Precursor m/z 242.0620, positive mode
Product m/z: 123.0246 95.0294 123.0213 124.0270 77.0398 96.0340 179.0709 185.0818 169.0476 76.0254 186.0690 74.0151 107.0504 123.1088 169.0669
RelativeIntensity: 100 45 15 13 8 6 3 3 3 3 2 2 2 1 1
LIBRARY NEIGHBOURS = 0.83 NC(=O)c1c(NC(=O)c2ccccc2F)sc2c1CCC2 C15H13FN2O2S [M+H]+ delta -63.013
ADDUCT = [M+H-H2O]+
FORMULA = C14H10FNO3
FRAGMENTS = 179.0709 C13H9N+, 123.0246 C7H4FO+, 95.0294 C6H4F+
RDBE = 10
SMILES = O=C(O)c1cccc(NC(=O)c2ccc(F)cc2)c1
NAME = 3-(4-fluorobenzamido)benzoic acid
INSTRUMENT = Bruker timsTOF Pro 2
COLLISION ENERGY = 40 eV
CCS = 152.8
